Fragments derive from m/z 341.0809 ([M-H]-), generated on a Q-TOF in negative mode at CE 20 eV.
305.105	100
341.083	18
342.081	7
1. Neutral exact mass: 342.0884
2. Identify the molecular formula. C17H15ClN4O2
3. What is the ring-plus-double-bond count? 12
4. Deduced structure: c1(-c2cccc(NC(=O)Cc3ccc(O)cc3Cl)c2)n[nH]c(C)n1
